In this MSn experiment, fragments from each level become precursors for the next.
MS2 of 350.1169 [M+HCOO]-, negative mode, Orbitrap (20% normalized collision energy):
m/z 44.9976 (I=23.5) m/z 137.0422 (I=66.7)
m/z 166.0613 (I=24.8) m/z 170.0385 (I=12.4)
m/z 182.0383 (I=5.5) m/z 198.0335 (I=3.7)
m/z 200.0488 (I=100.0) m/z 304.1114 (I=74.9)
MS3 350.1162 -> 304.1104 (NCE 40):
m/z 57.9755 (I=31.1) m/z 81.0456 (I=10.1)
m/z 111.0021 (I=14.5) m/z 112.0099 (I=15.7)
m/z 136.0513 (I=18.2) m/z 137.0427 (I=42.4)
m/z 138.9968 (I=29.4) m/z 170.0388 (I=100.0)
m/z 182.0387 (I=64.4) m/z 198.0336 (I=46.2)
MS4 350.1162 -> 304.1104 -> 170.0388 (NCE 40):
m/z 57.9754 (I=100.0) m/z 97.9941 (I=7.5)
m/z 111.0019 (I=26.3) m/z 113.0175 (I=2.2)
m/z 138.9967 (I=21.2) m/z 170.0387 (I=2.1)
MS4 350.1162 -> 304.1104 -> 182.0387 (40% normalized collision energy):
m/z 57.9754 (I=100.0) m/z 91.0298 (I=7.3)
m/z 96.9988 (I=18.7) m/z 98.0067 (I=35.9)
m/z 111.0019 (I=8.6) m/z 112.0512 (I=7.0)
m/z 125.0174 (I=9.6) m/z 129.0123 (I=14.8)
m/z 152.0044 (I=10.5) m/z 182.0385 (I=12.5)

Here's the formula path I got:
C16H20N3O4S- -(CH2O2)-> C15H18N3O2S- -(C9H10O)-> C6H8N3OS-
C16H20N3O4S- -(CH2O2)-> C15H18N3O2S- -(C8H10O)-> C7H8N3OS-
Which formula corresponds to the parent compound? C15H19N3O2S
Suggested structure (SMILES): CNC(=O)Cn1c(CO)cnc1SCc1ccccc1C
